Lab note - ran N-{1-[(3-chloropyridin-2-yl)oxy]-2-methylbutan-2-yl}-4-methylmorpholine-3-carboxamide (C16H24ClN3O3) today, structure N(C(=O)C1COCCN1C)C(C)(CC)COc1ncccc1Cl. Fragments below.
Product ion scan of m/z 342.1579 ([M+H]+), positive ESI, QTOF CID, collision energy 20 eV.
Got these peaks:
strong (>30%): 213.1605 114.0922 100.0765
weak (<5%): 342.1591
CCS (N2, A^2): 180.2
